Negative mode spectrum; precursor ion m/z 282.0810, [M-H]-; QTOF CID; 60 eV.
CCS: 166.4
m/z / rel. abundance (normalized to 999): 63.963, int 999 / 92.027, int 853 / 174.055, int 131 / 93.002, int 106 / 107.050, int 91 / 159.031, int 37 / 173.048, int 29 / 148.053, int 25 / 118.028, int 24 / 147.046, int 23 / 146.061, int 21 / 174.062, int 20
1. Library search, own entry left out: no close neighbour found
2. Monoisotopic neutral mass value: 283.0878
3. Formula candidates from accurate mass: C13H17NO4S (+1.6 ppm), C15H19Cl2N (-4.2 ppm), C7H18N5O3PS (+5.2 ppm), C11H20ClFNO2P (-7.6 ppm); 26 CHNOPSFCl formulas within 10 ppm
4. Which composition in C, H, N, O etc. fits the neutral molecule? C13H17NO4S
5. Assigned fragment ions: 174.055 C10H8NO2-; 159.031 C9H5NO2-; 107.050 C7H7O-; 93.002 C2H5O2S-; 92.027 C6H4O-; 63.963 O2S-
6. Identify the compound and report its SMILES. COc1cccc(C(=O)NC2CCS(=O)(=O)C2C)c1
